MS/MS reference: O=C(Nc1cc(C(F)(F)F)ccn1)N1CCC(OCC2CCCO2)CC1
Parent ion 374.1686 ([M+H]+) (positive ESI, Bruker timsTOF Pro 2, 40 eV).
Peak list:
strong (>30%): 84.082 [C5H10N+] 189.028 [C7H4F3N2O+]
medium (5-30%): 67.055 [C5H7+] 85.066 [C5H9O+] 110.061 [C6H8NO+] 112.076 [C6H10NO+] 146.022 [C6H3F3N+] 272.101 [C12H13F3N3O+]
Ion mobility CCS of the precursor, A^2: 176.6
